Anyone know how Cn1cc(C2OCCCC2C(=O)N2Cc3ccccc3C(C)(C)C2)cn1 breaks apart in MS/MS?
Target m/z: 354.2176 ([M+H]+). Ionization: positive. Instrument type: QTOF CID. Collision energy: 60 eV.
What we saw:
**> 30 %** 91.055 105.070 115.055 117.070 130.077 145.102
**5–30 %** 95.061 103.055 116.062 128.063 129.070 132.082 135.092 143.086 144.083 160.112 173.084
**≤ 5 %** 77.039 121.076 127.054
CCS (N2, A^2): 189.4
